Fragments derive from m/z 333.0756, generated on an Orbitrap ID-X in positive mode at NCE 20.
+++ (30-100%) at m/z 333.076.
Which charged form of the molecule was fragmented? [M+H]+. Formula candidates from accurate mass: C18H14F2O2S (+0.2 ppm), C20H12O5 (-0.5 ppm), C7H15Cl2FN8O2 (+1.3 ppm), C21H16S2 (-3.1 ppm), C8H15F2N4O6P (-4.2 ppm); 51 CHNOPSFCl formulas within 5 ppm. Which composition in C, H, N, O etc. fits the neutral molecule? C20H12O5.
